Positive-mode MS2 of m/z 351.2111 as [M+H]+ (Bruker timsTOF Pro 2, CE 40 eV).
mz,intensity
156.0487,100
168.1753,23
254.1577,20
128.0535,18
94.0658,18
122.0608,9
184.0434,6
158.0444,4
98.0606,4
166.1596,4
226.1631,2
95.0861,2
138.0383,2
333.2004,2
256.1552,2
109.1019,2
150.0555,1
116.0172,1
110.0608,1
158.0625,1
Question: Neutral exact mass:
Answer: 350.2028
Question: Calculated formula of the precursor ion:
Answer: C19H31N2O2S+
Question: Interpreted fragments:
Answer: 254.1577 C14H24NOS+; 168.1753 C11H22N+; 156.0487 C7H10NOS+; 128.0535 C6H10NS+; 94.0658 C6H8N+
Question: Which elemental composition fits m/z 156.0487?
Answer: C7H10NOS+
Question: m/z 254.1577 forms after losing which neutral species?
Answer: C5H7NO
Question: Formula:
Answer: C19H30N2O2S
Question: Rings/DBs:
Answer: 6
Question: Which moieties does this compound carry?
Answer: amide; lactam; thioether; piperidine
Question: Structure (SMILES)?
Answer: CC12CCC(=O)N1C(C(=O)N1CCCC3(CCCCCC3)C1)CS2
